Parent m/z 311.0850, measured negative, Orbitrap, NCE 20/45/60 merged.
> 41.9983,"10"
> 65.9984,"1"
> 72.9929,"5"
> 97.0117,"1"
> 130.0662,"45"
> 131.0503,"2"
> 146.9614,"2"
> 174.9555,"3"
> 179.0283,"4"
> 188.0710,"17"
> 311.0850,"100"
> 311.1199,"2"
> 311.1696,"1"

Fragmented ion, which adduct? [M-H]-
Formula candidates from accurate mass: C6H16ClF3N6O3 (-0.6 ppm), C10H13FN8OS (+1.8 ppm), C17H16N2O2S (-3.1 ppm); 31 CHNOPSFCl formulas within 5 ppm
Neutral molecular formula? C17H16N2O2S
Note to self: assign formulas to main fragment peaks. 179.0283 C8H7N2OS-, 130.0662 C9H8N-, 41.9983 CNO-
What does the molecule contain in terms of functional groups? amide, benzene ring, thiophene
Annotation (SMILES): Cc1ccc(CC(=O)Nc2cc(-c3ccc(C)s3)no2)cc1
Common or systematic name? 2-(4-METHYLPHENYL)-N-[3-(5-METHYLTHIOPHEN-2-YL)-1,2-OXAZOL-5-YL]ACETAMIDE
